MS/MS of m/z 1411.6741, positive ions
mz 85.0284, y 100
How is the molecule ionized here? [M+H]+. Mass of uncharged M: 1410.6667. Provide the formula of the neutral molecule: C66H106O32. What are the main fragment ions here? 85.0284 C4H5O2+. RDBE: 14. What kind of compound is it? Prenol lipids / Terpene glycosides. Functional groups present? carboxylic acid; ester; alcohol; glycoside. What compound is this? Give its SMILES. C1CC2C(C)(CO)C(OC3OC(C(=O)O)C(O)C(O)C3OC3OC(CO)C(O)C(OC4OC(C)C(O)C(O)C4O)C3O)CCC2(C)C2CC=C3C4CC(C)(C)CCC4(C(=O)OC4OC(CO)C(O)C(O)C4OC4OC(C)C(OC5OC(C)C(O)C(O)C5O)C(O)C4O)CCC3(C)C12C. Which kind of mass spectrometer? Orbitrap ID-X. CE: NCE 60%.
